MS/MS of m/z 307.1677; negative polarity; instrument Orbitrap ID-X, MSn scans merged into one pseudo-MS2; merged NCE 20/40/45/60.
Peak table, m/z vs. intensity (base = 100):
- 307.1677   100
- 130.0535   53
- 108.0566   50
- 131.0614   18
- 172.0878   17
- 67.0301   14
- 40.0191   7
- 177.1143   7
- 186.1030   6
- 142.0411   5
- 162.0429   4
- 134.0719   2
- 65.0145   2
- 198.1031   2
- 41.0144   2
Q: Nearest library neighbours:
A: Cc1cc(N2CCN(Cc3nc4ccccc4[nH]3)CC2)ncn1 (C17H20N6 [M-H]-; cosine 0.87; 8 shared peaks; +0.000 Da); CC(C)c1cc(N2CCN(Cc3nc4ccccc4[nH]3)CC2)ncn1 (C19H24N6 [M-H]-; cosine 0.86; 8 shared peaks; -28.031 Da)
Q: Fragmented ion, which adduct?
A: [M-H]-
Q: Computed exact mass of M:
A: 308.1749
Q: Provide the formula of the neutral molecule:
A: C17H20N6
Q: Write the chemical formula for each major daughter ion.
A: 131.0614 C8H7N2-, 130.0535 C8H6N2-, 108.0566 C5H6N3-
Q: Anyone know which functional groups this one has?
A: tertiary amine; benzene ring; piperazine; imidazole; pyrimidine
Q: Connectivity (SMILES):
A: Cc1nccc(N2CCN(Cc3nc4ccccc4[nH]3)CC2)n1
